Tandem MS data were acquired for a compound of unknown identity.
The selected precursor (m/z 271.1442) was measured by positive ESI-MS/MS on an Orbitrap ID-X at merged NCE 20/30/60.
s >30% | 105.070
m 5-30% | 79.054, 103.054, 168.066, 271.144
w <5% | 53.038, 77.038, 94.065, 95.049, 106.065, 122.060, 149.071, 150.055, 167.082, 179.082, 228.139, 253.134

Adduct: [M+H]+
Formula: C16H18N2O2
Smiles: Cc1ccccc1CNC(=O)c1cn(C)c(C)cc1=O
